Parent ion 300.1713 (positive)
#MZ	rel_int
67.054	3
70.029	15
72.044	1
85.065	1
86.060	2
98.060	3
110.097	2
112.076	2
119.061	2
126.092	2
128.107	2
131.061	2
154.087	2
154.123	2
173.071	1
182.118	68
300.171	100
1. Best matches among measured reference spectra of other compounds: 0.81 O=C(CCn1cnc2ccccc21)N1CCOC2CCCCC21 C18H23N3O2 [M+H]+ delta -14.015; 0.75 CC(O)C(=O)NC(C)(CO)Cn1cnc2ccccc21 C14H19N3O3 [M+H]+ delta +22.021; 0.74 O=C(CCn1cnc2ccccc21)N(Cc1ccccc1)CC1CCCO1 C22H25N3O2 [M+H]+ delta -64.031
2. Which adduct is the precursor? [M+H]+
3. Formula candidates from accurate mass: C17H21N3O2 (+2.2 ppm), C15H26NO3P (-3.4 ppm), C16H26ClNO2 (-4.0 ppm), C14H25ClF3N (+4.2 ppm), C13H27ClFNO3 (-7.8 ppm); 22 CHNOPSFCl formulas within 10 ppm
4. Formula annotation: C17H21N3O2
5. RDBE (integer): 9
6. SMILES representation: O=C(CCn1cnc2ccccc21)N1CCOC(C2CC2)C1
7. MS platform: Bruker timsTOF Pro 2
8. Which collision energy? stepped 20/40/60 eV
9. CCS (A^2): 176.0
